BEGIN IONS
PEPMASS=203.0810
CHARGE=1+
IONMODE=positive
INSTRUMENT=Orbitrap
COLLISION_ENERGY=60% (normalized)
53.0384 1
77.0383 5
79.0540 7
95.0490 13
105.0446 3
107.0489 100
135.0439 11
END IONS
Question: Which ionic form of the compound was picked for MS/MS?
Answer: [M+H]+
Question: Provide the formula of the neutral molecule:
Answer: C11H10N2O2
Question: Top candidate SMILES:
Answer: O=C(O)c1ccc(Cn2ccnc2)cc1
Question: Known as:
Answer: 4-(1H-imidazol-1-ylmethyl)benzoic acid
